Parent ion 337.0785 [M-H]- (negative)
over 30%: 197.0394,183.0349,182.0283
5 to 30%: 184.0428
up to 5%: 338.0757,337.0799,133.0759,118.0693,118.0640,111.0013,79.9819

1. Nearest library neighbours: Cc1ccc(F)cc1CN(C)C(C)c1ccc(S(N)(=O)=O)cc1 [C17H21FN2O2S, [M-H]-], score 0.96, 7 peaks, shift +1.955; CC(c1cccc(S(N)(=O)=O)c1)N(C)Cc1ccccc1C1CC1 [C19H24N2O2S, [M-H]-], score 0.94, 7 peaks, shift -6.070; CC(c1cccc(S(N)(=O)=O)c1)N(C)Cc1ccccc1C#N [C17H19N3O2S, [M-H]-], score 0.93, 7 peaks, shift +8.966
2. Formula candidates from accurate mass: C16H19ClN2O2S (+0.6 ppm), C12H17F2N2O5P (+4.3 ppm), C11H16F6N2OS (-8.8 ppm); 102 CHNOPSFCl formulas within 10 ppm
3. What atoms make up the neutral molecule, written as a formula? C16H19ClN2O2S
4. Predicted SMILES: CC(c1cccc(S(N)(=O)=O)c1)N(C)Cc1ccc(Cl)cc1
5. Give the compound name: 3-(1-{[(4-chlorophenyl)methyl](methyl)amino}ethyl)benzene-1-sulfonamide
6. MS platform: Bruker timsTOF Pro 2
7. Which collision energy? 40 eV
8. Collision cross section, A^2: 184.0
